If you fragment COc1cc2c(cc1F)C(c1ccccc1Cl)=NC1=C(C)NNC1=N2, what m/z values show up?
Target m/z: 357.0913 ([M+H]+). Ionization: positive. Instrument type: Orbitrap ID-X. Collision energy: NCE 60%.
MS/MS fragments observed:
mz:
314.0731 289.0545 279.1046 259.0983 251.0982 246.0360 238.0779 232.0768 230.0603 211.0670 202.0653 177.0462
rel_int:
9 15 100 11 7 13 13 7 17 10 15 10
